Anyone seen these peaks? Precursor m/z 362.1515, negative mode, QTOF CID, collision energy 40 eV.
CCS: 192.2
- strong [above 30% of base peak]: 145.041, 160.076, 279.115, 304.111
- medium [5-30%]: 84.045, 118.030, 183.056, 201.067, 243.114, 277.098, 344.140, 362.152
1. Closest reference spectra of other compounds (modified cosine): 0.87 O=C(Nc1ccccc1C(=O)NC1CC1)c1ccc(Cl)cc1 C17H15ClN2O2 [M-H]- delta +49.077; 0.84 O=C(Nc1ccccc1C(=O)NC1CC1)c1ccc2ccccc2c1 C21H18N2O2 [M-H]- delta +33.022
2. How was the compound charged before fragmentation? [M-H]-
3. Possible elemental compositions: C21H21N3O3 (+1.3 ppm), C11H22FN9O2S (-3.7 ppm), C21H21F4N (-6.2 ppm), C11H22ClF4N7 (+7.3 ppm); 71 CHNOPSFCl formulas within 10 ppm
4. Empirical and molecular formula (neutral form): C21H21N3O3
5. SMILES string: O=C(Nc1ccccc1C(=O)NC1CC1)c1cccc(N2CCCC2=O)c1
